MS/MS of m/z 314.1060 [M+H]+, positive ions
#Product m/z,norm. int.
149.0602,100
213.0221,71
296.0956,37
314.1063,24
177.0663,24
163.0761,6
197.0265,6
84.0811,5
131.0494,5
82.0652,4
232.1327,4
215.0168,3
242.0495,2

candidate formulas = C14H19NO5S (+1.1 ppm), C10H10F3N9 (-7.7 ppm), C14H16FNO6 (+8.2 ppm), C12H13F6N3 (-8.4 ppm); 46 CHNOPSFCl formulas within 10 ppm
formula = C14H19NO5S
groups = carboxylic acid, alcohol, sulfonamide, benzene ring
smiles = CCC1(O)CN(S(=O)(=O)c2cc(C(=O)O)c(C)cc2C)C1
instrument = Bruker timsTOF Pro 2
collision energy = 20 eV
ccs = 170.7
